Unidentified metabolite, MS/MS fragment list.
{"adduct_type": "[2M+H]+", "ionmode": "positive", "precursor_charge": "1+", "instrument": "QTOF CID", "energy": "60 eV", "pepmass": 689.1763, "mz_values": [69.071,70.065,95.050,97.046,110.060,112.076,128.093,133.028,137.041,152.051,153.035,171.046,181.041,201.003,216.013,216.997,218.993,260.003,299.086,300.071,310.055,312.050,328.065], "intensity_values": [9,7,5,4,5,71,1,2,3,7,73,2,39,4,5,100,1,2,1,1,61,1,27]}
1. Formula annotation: C14H17FN2O5S
2. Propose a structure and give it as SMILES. Cc1cc(S(=O)(=O)NCC2(CC(N)=O)CC2)cc(C(=O)O)c1F
3. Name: 5-({[1-(carbamoylmethyl)cyclopropyl]methyl}sulfamoyl)-2-fluoro-3-methylbenzoic acid
